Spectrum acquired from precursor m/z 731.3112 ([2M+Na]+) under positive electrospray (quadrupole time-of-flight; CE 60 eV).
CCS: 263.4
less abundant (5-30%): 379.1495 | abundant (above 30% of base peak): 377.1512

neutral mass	354.1613
formula	C17H26N2O4S
